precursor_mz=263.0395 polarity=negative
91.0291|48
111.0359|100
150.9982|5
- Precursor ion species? [M-H]-
- Neutral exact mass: 264.0466
- Candidate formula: C13H10ClFN2O
- 2D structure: O=C(Cc1cccc(Cl)c1)Nc1ccncc1F
- Compound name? 2-(3-chlorophenyl)-N-(3-fluoropyridin-4-yl)acetamide
- Instrument: Bruker timsTOF Pro 2
- CE: 60 eV
- Collision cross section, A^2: 158.8
